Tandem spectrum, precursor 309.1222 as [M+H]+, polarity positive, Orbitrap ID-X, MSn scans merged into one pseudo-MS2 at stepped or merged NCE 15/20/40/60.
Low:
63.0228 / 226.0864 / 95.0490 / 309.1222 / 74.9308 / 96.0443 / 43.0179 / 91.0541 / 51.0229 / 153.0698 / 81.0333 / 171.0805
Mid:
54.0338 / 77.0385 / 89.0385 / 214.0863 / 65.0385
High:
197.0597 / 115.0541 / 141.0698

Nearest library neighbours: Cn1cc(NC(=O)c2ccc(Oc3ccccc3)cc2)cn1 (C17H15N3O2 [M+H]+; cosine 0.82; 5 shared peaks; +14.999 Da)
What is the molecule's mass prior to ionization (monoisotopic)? 308.1161
Candidate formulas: C6H16F4N8S (-1.8 ppm), C8H14F2N8O3 (-2.5 ppm), C11H21FN4OS2 (+2.7 ppm), C18H16N2O3 (-3.8 ppm), C9H18FN6O3P (-4.2 ppm); 23 CHNOPSFCl formulas within 5 ppm
Chemical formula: C18H16N2O3
In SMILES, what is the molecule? Cc1oncc1CNC(=O)c1ccc(Oc2ccccc2)cc1
